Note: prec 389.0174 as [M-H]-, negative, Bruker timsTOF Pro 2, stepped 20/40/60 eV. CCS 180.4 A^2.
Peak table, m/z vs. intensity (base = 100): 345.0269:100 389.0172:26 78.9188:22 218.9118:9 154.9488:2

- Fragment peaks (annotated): 345.0269 C13H18BrN2O2S-, 218.9118 C6H4BrO2S-, 78.9188 Br-
- m/z 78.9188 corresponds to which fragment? Br-
- List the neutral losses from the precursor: CO2 (carbon dioxide) to 345.0269
- Which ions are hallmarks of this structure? 78.9188 = bromide
- Candidate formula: C14H19BrN2O4S
- Structure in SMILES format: O=C(O)c1ccc(S(=O)(=O)NCCN2CCCCC2)c(Br)c1
